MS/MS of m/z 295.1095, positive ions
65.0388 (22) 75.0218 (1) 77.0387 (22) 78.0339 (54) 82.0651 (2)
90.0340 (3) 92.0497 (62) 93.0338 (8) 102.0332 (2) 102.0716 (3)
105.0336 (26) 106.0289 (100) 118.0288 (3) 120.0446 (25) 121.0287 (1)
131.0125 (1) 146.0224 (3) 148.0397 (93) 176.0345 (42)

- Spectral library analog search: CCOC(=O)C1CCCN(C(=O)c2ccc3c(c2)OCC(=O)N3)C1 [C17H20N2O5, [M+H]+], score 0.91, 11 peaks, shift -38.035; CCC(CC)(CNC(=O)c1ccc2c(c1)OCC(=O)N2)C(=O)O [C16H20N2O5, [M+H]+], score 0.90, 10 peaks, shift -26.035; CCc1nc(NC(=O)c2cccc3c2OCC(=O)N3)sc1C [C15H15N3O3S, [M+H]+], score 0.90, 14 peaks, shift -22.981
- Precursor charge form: [M+H]+
- Composition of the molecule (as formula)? C14H15FN2O4
- What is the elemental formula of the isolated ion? C14H16FN2O4+
- Main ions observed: 148.0397 C8H6NO2+; 106.0289 C6H4NO+; 92.0497 C6H6N+
- Diagnostic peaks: 105.0336 = benzoyl; 77.0387 = phenyl
- Can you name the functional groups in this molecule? amide; lactam; alcohol; benzene ring; pyrrolidine
- Which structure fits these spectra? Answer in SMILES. O=C1COc2ccc(C(=O)N3CC(F)CC3CO)cc2N1
- Name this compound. 6-[(2S,4S)-4-fluoro-2-(hydroxymethyl)pyrrolidine-1-carbonyl]-3,4-dihydro-2H-1,4-benzoxazin-3-one
- MS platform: Bruker timsTOF Pro 2
- Collision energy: 60 eV
- CCS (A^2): 167.6
